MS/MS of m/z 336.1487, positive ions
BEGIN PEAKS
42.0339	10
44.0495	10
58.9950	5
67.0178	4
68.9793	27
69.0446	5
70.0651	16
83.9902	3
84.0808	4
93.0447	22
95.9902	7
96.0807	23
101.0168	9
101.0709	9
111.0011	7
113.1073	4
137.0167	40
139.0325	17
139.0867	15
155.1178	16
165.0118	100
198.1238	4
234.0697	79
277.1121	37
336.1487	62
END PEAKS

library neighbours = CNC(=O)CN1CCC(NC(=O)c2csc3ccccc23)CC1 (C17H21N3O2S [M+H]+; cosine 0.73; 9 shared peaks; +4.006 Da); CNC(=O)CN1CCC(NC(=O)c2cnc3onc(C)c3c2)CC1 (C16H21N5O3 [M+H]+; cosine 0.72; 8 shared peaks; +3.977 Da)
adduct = [M+H]+
formula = C15H21N5O2S
precursor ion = C15H22N5O2S+
fragments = 277.1121 C13H17N4OS+; 234.0697 C11H12N3OS+; 165.0118 C7H5N2OS+; 155.1178 C8H15N2O+; 139.0325 C6H7N2S+; 137.0167 C6H5N2S+; 96.0807 C6H10N+; 93.0447 C5H5N2+
smiles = CNC(=O)CN1CCC(NC(=O)c2sc3nccn3c2C)CC1
name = 3-methyl-N-{1-[(methylcarbamoyl)methyl]piperidin-4-yl}imidazo[2,1-b][1,3]thiazole-2-carboxamide
instrument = Orbitrap ID-X, MSn scans merged into one pseudo-MS2
collision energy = NCE 20/30/40/60 merged
